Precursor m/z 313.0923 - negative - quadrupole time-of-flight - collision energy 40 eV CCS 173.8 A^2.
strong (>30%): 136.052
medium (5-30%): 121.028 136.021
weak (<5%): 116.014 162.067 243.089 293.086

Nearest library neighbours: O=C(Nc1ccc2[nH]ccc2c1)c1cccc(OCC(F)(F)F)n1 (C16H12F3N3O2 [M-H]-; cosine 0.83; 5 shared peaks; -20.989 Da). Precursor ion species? [M-H]-. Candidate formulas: C13H13F3N4O2 (+1.6 ppm), C14H18O8 (-1.9 ppm), C16H12F2N4O (+5.3 ppm); 54 CHNOPSFCl formulas within 10 ppm. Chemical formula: C13H13F3N4O2. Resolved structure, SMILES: CCc1cc(NC(=O)c2cccc(OCC(F)(F)F)n2)[nH]n1.
